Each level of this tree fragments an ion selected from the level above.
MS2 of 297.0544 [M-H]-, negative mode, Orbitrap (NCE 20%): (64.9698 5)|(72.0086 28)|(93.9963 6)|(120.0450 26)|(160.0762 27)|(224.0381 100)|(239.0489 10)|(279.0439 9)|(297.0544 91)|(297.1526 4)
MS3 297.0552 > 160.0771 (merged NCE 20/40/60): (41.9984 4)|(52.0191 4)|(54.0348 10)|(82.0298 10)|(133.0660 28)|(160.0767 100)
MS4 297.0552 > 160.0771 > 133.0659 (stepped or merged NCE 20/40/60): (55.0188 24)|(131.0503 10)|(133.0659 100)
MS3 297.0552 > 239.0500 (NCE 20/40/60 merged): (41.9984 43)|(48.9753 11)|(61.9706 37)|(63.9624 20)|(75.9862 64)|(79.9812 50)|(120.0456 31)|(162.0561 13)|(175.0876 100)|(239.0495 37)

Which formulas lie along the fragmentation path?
C12H13N2O5S- -(C2H3NO4S)-> C10H10NO- -(CHN)-> C9H9O-
C12H13N2O5S- -(C2H2O2)-> C10H11N2O3S-
Chemical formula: C12H14N2O5S. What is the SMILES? O=C(O)CNS(=O)(=O)C1CN(C(=O)c2ccccc2)C1.
